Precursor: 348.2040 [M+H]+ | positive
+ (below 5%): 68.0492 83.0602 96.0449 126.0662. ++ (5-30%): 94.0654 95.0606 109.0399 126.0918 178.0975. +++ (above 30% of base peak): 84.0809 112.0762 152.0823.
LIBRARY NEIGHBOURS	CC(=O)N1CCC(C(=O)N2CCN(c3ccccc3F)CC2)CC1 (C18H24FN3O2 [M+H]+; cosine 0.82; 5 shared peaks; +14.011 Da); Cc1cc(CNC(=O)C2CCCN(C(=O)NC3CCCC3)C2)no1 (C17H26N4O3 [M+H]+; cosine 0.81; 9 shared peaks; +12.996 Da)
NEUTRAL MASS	347.1957
FORMULA	C17H25N5O3
FRAGMENTS	152.0823 C7H10N3O+; 112.0762 C6H10NO+; 84.0809 C5H10N+
RDBE	8
SMILES	COc1ccnc(N2CCN(C(=O)C3CCN(C(C)=O)CC3)CC2)n1
INSTRUMENT	Bruker timsTOF Pro 2
COLLISION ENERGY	60 eV
CCS	173.1
